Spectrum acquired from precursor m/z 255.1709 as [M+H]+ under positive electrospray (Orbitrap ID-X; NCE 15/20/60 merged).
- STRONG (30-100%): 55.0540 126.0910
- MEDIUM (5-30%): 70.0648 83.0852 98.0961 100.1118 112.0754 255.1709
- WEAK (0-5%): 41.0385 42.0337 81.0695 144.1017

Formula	C13H22N2O3
Smiles	C1CCCN(C(=O)N(CCC(=O)O)C2CC2)C1C
